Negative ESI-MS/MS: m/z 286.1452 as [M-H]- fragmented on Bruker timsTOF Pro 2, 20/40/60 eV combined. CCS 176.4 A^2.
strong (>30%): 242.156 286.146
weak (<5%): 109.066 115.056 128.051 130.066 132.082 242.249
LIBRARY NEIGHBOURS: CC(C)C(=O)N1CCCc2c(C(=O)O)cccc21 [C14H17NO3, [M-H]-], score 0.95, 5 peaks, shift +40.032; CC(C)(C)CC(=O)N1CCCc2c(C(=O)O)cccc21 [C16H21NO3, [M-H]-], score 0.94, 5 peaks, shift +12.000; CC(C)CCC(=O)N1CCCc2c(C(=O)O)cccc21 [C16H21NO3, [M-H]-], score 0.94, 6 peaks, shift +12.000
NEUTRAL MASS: 287.1521
FORMULA: C17H21NO3
PRECURSOR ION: C17H20NO3-
SMILES: O=C(O)c1cccc2c1CCCN2C(=O)CC1CCCC1
